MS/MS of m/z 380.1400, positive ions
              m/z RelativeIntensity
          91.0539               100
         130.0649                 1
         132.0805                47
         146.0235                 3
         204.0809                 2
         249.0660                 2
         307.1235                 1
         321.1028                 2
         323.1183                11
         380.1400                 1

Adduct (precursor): [M+H]+. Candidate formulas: C12H20F2N7O3P (-1.6 ppm), C24H17N3O2 (+1.7 ppm), C12H21N5O9 (-3.2 ppm), C18H19F2N3O4 (-4.3 ppm); 58 CHNOPSFCl formulas within 5 ppm. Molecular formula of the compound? C24H17N3O2. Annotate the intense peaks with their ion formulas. 323.1183 C22H15N2O+; 132.0805 C9H10N+; 91.0539 C7H7+. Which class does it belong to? Organoheterocyclic compounds > Pyrimidodiazepines. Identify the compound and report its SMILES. CN1C(=O)c2ccccc2-n2c(nc3ccccc3c2=O)C1=Cc1ccccc1. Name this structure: Benzomalvin B. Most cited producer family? Trichocomaceae. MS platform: Orbitrap ID-X. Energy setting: NCE 45.
